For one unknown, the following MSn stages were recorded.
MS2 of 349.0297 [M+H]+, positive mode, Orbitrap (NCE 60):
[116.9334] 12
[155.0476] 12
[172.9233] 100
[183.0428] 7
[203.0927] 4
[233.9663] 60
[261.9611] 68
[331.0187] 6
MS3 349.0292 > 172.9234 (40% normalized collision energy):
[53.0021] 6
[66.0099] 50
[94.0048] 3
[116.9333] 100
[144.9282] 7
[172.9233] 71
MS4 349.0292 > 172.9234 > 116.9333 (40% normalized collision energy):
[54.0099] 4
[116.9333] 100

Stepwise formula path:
C14H14BrN4O2+ -(C9H12N4)-> C5H2BrO2+ -(C2O2)-> C3H2Br+
{"formula": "C14H13BrN4O2", "name": "5-BROMO-N-[2-(PROPAN-2-YL)-[1,2,4]TRIAZOLO[1,5-A]PYRIDIN-8-YL]FURAN-2-CARBOXAMIDE", "smiles": "CC(C)c1nc2c(NC(=O)c3ccc(Br)o3)cccn2n1"}
